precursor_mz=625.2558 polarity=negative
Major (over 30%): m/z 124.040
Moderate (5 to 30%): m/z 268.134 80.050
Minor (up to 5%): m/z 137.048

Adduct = [2M-H]-
Neutral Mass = 313.1314
Formula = C18H19NO4
Name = 5-[(2-cyclopropyl-2-phenylethyl)carbamoyl]-4-methylfuran-2-carboxylic acid
Smiles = Cc1cc(C(=O)O)oc1C(=O)NCC(c1ccccc1)C1CC1
Instrument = Bruker timsTOF Pro 2
Collision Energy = 60 eV
Ccs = 254.8
